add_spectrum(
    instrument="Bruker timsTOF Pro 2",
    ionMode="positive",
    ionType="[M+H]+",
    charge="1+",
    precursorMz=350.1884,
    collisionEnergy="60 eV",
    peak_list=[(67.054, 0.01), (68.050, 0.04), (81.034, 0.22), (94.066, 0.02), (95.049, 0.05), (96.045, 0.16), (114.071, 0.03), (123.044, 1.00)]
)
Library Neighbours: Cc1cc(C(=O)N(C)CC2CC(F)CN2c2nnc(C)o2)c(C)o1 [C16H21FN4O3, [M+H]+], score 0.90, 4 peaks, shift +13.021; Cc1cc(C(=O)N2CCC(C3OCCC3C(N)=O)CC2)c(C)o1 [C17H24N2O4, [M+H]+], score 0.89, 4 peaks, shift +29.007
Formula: C18H24FN3O3
Fragments: 123.044 C7H7O2+; 96.045 C5H6NO+; 95.049 C6H7O+; 81.034 C5H5O+; 68.050 C4H6N+
Smiles: Cc1cc(CN2CC(F)CC2CN(C)C(=O)c2cc(C)oc2C)on1
